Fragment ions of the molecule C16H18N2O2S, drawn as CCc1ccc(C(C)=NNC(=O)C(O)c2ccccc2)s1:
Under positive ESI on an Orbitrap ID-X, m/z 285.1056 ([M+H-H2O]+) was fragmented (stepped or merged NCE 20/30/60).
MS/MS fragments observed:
5-30%: 95.049; 104.049 [C7H6N+]; 154.068 [C8H12NS+]; 173.071 [C10H9N2O+]; 201.073
above 30% of base peak: 132.044 [C8H6NO+]; 138.037 [C7H8NS+]; 152.053 [C8H10NS+]; 257.111 [C15H17N2S+]; 285.106 [C16H17N2OS+]
